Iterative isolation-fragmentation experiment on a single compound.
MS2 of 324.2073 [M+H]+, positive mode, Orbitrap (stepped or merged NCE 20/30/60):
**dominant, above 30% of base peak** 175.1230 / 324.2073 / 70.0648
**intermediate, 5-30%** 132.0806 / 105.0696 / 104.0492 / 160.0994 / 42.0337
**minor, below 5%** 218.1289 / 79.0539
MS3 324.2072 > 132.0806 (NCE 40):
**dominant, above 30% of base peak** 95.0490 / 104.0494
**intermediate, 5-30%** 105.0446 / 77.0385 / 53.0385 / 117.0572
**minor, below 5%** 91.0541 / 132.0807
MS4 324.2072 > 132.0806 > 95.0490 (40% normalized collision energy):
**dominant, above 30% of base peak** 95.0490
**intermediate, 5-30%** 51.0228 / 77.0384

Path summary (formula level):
C20H26N3O+ -(C11H16N2O)-> C9H10N+
Question: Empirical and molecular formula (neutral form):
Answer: C20H25N3O
Question: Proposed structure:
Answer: c1cc(CNC(=O)CN2CCN(c3ccccc3)CC2)ccc1C
